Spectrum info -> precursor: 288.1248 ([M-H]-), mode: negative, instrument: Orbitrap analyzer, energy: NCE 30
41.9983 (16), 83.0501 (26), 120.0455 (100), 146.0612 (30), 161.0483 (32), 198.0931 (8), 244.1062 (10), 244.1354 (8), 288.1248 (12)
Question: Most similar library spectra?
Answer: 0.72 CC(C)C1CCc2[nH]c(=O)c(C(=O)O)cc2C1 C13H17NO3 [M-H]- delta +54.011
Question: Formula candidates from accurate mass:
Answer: C7H21FN5O4P (+1.9 ppm), C16H19NO4 (+2.3 ppm), C14H24FNS2 (-4.6 ppm); 10 CHNOPSFCl formulas within 5 ppm
Question: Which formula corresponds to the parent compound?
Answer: C16H19NO4
Question: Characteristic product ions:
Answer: 41.9983 = cyanate
Question: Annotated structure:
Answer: CCOC1CC2(C1)CC2NC(=O)c1cccc(C(=O)O)c1
